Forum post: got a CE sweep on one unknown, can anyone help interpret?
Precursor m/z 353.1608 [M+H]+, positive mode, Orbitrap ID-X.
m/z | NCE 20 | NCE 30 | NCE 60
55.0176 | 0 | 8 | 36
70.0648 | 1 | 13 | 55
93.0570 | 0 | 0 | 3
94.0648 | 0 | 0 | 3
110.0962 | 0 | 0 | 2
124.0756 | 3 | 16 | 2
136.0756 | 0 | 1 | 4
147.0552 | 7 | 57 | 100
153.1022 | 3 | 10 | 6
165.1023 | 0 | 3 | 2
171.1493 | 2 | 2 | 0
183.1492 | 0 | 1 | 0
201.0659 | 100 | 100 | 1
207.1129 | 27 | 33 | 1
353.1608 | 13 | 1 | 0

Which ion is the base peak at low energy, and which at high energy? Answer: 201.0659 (C11H9N2O2+) and 147.0552 (C8H7N2O+), respectively.
fragments: 207.1129 C11H15N2O2+, 201.0659 C11H9N2O2+, 153.1022 C8H13N2O+, 147.0552 C8H7N2O+, 124.0756 C7H10NO+, 70.0648 C4H8N+, 55.0176 C3H3O+
formula: C19H20N4O3
name: 3-{3-[2-(5-methyl-1,2-oxazol-3-yl)pyrrolidin-1-yl]-3-oxopropyl}-3,4-dihydroquinazolin-4-one
smiles: Cc1cc(C2CCCN2C(=O)CCn2cnc3ccccc3c2=O)no1
